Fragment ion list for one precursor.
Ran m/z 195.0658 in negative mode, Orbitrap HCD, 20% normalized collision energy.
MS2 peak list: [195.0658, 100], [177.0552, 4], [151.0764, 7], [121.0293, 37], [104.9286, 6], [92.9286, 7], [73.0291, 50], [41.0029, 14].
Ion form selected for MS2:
[M+HCOO]-
So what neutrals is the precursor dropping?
C3H6O2 (C3H6O2 (methyl acetate or propionic acid)) to 121.0293
Give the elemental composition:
C9H10O2
Top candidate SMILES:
C=CCc1ccc(O)c(O)c1
Exam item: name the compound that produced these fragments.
4-Allylpyrocatechol
